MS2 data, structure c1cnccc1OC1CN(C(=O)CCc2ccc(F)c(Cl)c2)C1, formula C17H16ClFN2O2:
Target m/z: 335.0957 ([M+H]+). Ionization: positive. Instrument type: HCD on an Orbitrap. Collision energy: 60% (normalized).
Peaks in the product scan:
strong (>30%): 96.0442 56.0493
medium (5-30%): 143.0058 157.0214
weak (<5%): 57.0333
